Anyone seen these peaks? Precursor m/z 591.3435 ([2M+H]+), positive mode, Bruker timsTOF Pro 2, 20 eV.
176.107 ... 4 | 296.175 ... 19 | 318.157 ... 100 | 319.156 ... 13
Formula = C18H21N3O
Rdbe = 10
Groups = amide, benzene ring, pyrazole
Smiles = C1CCC(NC(=O)c2cc(C)ccc2C2CC2)c2[nH]ncc21
